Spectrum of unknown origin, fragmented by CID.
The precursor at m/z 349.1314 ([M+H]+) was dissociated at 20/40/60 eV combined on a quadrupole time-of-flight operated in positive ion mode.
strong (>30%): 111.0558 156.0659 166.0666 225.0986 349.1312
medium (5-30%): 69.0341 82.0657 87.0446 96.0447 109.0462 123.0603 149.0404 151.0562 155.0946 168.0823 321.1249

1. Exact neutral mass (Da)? 348.1234
2. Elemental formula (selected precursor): C16H18FN4O4+
3. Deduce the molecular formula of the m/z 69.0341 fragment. C4H5O+
4. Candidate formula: C16H17FN4O4
5. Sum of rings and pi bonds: 10
6. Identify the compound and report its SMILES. O=C(c1cn(C2COCC2O)nn1)N1CCOc2cccc(F)c2C1
